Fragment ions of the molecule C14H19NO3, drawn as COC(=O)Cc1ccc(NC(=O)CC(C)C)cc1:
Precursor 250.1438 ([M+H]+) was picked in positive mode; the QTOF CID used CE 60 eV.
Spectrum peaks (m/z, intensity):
strong (>30%): 106.0656
medium (5-30%): 77.0391 79.0547
CCS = 163.4
